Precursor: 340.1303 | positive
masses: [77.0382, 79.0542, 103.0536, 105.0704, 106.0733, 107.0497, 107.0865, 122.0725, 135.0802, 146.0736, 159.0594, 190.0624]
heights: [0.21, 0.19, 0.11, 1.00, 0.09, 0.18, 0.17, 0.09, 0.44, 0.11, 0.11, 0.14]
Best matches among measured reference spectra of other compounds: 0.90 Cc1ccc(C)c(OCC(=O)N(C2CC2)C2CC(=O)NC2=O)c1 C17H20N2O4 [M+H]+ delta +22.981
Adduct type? [M+H]+
Neutral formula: C18H17N3O4
Any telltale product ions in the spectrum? 77.0382 = phenyl
Write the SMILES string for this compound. Cc1ccc(C)c(OCC(=O)Nc2cccc(-c3noc(=O)[nH]3)c2)c1
Molecule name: 2-(2,5-dimethylphenoxy)-N-[3-(5-oxo-4,5-dihydro-1,2,4-oxadiazol-3-yl)phenyl]acetamide
MS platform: Bruker timsTOF Pro 2
Collision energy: 40 eV
CCS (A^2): 198.2
